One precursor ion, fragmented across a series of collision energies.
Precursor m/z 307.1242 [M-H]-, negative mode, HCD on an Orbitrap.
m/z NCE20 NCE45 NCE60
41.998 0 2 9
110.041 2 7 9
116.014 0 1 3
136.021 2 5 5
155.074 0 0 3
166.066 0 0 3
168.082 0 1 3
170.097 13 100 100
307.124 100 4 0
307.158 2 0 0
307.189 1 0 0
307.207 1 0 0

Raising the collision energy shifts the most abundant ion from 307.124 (C19H16FN2O-) to 170.097 (C12H12N-).
FORMULA	C19H17FN2O
SMILES	CCc1nc2ccccc2c(C(=O)Nc2ccc(F)cc2)c1C
NAME	2-ethyl-N-(4-fluorophenyl)-3-methylquinoline-4-carboxamide
